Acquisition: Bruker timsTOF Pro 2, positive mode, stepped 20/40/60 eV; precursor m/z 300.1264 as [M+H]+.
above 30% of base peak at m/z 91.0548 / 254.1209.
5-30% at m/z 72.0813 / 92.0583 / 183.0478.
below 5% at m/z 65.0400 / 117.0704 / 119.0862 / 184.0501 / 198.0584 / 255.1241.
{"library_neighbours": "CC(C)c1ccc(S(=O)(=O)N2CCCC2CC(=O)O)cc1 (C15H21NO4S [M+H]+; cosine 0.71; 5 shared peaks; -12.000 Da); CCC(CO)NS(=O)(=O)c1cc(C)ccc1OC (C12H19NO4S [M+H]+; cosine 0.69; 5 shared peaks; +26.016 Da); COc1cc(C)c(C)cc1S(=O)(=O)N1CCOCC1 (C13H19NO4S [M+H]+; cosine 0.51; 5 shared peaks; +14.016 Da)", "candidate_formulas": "C14H21NO4S (0.0 ppm), C9H22ClN5O2S (+2.8 ppm), C14H19ClFN3O (-3.2 ppm), C8H22N5O3PS (+3.4 ppm), C11H23Cl2N3O2 (+8.0 ppm); 29 CHNOPSFCl formulas within 10 ppm", "formula": "C14H21NO4S", "fragments": "254.1209 C13H20NO2S+, 183.0478 C9H11O2S+, 119.0862 C9H11+, 91.0548 C7H7+, 72.0813 C4H10N+", "smiles": "CCCc1ccccc1S(=O)(=O)NC(C(=O)O)C(C)C"}
